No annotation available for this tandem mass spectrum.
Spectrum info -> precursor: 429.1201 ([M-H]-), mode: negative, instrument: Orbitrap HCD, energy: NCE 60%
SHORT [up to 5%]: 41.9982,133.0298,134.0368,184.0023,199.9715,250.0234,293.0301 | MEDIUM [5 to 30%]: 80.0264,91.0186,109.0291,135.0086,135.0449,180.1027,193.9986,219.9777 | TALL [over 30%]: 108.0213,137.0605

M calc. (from [M-H]-): 429.1201 + 1.0073 = 430.1274 Da
Elemental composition C20H22ClF3N2O3 (+0.6 ppm, RDBE 9), picked from 117 formulas within 5 ppm.
The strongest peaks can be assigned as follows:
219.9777 C8H2ClF3NO-, loss of C12H19NO2
199.9715 C8HClF2NO-, loss of C12H20FNO2
193.9986 C7H4ClF3N-, loss of C13H17NO3
180.1027 C10H14NO2-, loss of C10H7ClF3NO
137.0605 C8H9O2-, loss of C12H12ClF3N2O
135.0449 C8H7O2-, loss of C12H14ClF3N2O
Bond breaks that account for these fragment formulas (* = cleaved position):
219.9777 *C(=O)Nc1ccc(Cl)c(C(F)(F)F)c1
193.9986 *Nc1ccc(Cl)c(C(F)(F)F)c1
180.1027 *Oc1cccc(OCCN(C)C)c1*
137.0605 *Oc1cccc(OCC)c1*
Our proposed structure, CCOc1cccc(OCCN(C)C)c1C(=O)Nc1ccc(Cl)c(C(F)(F)F)c1, matches the formula C20H22ClF3N2O3.
